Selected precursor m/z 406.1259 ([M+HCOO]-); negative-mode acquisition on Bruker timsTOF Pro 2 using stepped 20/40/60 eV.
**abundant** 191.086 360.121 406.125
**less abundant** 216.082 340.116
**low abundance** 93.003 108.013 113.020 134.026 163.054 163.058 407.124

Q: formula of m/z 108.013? C2H6NO2S-
Top-ranked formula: C15H21F2N3O3S
Structure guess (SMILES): CCS(=O)(=O)N1CCC(NC(=O)NCc2ccc(F)cc2F)CC1
